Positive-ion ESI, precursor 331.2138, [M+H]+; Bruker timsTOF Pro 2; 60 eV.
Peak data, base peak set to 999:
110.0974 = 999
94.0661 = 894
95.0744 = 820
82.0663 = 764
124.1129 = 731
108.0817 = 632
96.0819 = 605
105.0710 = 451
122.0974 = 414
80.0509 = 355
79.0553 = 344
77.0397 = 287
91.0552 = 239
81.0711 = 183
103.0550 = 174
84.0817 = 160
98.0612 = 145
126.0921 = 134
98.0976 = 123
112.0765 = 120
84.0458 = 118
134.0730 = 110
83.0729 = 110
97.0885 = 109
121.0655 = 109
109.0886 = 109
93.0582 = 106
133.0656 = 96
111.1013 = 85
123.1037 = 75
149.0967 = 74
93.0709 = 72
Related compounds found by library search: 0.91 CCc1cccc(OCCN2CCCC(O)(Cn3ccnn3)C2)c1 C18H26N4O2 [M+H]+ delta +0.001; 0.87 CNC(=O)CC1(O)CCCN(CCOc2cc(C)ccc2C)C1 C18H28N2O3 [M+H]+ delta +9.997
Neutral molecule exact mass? 330.2056
Formula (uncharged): C18H26N4O2
Which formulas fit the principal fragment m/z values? 124.1129 C8H14N+; 110.0974 C7H12N+; 95.0744 C6H9N+; 94.0661 C6H8N+; 82.0663 C5H8N+
What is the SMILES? Cc1ccc(C)c(OCCN2CCCC(O)(Cn3ccnn3)C2)c1
